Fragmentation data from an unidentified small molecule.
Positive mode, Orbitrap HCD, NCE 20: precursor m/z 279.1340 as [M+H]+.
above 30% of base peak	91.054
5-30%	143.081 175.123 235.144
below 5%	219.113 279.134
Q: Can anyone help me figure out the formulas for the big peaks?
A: 235.144 C13H19N2O2+, 175.123 C11H15N2+, 91.054 C7H7+
Q: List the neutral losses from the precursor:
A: CO2 (carbon dioxide) to 235.144
Q: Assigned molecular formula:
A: C14H18N2O4
Q: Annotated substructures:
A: ester; methoxy; secondary amine; carbamate; benzene ring; piperazine
Q: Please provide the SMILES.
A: COC(=O)C1CNCCN1C(=O)OCc1ccccc1
